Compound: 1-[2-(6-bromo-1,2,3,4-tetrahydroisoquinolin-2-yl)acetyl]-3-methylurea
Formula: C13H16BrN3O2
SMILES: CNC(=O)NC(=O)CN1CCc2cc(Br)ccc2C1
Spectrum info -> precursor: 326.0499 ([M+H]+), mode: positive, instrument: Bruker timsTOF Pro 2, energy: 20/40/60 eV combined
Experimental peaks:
strong (>30%): 116.0627 [C9H8+] 118.0786 [C9H10+] 224.0073 [C10H11BrN+] 295.0081 [C12H12BrN2O2+]
medium (5-30%): 85.0398 [C3H5N2O+] 115.0535 [C9H7+] 117.0704 [C9H9+] 144.0816 [C10H10N+] 145.0886 [C10H11N+] 269.0289 [C11H14BrN2O+]
